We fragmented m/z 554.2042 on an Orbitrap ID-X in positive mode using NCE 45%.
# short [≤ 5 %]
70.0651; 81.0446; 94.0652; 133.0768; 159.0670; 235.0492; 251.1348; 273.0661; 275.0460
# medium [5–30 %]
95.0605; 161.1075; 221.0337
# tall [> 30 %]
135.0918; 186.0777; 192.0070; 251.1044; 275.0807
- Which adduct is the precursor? [M+H]+
- Monoisotopic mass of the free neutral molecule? 553.1962
- Determine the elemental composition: C26H23F4N9O
- Precursor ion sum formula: C26H24F4N9O+
- Formula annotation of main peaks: 275.0807 C12H11F4N2O+, 192.0070 C7H2F4NO+, 186.0777 C9H8N5+, 161.1075 C10H13N2+, 135.0918 C8H11N2+
- Any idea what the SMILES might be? N#CCC1(n2cc(-c3ncnc4[nH]ccc34)cn2)CN(C2CCN(C(=O)c3ccnc(C(F)(F)F)c3F)CC2)C1
- Compound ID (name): Itacitinib
